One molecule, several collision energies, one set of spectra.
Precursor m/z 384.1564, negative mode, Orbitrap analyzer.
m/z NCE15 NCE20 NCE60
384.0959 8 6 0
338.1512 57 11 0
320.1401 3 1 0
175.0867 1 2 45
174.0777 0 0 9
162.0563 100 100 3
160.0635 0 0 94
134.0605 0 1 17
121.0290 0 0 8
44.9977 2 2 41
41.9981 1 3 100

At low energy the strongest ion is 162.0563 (C9H8NO2-), but at high energy 41.9981 (CNO-) outgrows it.
1. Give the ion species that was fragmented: [M+HCOO]-
2. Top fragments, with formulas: 338.1512 C19H20N3O3-; 175.0867 C10H11N2O-; 162.0563 C9H8NO2-; 160.0635 C9H8N2O-; 134.0605 C8H8NO-; 41.9981 CNO-
3. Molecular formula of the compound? C19H21N3O3
4. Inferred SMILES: CN1C(=O)CCc2cc(NC(=O)NCC(O)c3ccccc3)ccc21
